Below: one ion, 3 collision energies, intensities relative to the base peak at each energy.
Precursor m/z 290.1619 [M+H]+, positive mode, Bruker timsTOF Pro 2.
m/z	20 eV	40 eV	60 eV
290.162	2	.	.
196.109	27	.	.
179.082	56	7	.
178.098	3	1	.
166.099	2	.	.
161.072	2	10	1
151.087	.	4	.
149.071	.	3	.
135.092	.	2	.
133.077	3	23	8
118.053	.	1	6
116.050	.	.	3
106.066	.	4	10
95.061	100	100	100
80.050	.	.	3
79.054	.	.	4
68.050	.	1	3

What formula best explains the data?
C14H19N5O2
Propose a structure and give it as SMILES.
CC(NC(=O)c1c[nH]nc1C1CCOCC1)c1cn[nH]c1
